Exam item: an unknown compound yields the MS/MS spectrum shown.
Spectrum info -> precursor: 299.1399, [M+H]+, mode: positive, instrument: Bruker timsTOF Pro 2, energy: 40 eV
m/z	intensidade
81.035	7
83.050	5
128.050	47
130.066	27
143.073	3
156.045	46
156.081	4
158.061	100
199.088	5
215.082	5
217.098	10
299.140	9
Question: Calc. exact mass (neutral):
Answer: 298.1317
Question: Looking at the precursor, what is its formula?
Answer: C17H19N2O3+
Question: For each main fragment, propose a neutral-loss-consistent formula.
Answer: 217.098 C12H13N2O2+, 158.061 C10H8NO+, 156.045 C10H6NO+, 130.066 C9H8N+, 128.050 C9H6N+
Question: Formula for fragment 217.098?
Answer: C12H13N2O2+
Question: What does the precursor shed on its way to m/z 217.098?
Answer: C5H6O
Question: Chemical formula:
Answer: C17H18N2O3
Question: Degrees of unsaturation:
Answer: 10
Question: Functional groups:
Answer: amide; benzene ring; pyridine; morpholine
Question: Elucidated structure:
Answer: O=C(c1cnc2ccccc2c1)N1CCOCC12CCOC2
